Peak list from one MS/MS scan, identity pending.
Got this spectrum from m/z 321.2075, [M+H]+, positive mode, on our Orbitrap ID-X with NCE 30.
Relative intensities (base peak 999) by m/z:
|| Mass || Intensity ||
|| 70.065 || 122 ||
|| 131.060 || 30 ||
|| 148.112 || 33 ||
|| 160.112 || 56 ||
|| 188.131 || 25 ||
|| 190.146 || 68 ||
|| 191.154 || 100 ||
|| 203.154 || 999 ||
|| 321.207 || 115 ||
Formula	C20H24N4
Smiles	Cc1ccc(N2CCN(Cc3nc4ccccc4[nH]3)CC2)cc1C
